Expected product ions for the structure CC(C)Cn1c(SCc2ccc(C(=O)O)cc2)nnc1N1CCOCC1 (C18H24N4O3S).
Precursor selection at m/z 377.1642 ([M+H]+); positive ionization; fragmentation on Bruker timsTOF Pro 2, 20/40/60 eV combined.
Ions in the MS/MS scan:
377.1652 100 C18H25N4O3S+
321.1032 20 C14H17N4O3S+
303.0926 3 C14H15N4O2S+
242.1200 2
186.0579 22
171.0343 5
155.0392 2 C5H7N4S+
143.0390 3
135.0446 36 C8H7O2+
129.0362 2
129.0233 10
128.0154 3
127.0078 3
107.0497 22 C7H7O+
77.0389 2 C6H5+
Collision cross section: 187.0
